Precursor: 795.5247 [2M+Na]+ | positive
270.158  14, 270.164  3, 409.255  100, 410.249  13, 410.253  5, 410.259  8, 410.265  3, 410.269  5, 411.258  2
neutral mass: 386.2682
formula: C22H34N4O2
smiles: CCc1ccccc1NC(=O)CN1CCN(C(=O)NC2CCC(C)CC2)CC1
instrument: Bruker timsTOF Pro 2
collision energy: 60 eV
ccs: 283.1
